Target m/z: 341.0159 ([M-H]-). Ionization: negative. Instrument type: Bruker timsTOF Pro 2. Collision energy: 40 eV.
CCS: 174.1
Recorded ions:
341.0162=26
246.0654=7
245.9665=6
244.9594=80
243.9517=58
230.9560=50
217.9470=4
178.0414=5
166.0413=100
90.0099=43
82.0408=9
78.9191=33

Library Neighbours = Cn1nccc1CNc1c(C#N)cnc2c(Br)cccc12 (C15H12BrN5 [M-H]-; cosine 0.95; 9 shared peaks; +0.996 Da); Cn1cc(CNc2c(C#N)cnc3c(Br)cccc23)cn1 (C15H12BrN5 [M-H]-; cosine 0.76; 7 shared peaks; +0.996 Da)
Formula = C14H11BrN6
Precursor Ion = C14H10BrN6-
Diagnostic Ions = 78.9191 = bromide
Smiles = c1ccc(Br)c2ncc(C#N)c(NCc3ncn(C)n3)c12
